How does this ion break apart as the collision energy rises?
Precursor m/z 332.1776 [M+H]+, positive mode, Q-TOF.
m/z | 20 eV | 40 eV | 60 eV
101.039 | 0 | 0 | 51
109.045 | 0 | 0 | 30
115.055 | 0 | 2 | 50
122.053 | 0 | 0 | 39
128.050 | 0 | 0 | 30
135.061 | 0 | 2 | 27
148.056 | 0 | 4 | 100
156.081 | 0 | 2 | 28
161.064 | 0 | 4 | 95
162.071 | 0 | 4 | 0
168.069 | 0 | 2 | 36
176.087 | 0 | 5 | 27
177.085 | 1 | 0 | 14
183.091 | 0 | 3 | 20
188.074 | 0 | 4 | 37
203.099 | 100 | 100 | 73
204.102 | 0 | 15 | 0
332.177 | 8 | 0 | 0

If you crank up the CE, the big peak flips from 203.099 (C12H12FN2+) to 148.056 (C9H7FN+).
Major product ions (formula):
203.099 C12H12FN2+; 188.074 C11H9FN2+; 183.091 C12H11N2+; 177.085 C10H10FN2+; 176.087 C11H11FN+; 161.064 C10H8FN+; 148.056 C9H7FN+; 122.053 C8H7F+
What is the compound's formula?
C18H22FN3O2
Suggested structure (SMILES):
Cc1cnn(-c2ccc(C(C)NC(=O)C3CCOCC3)cc2F)c1
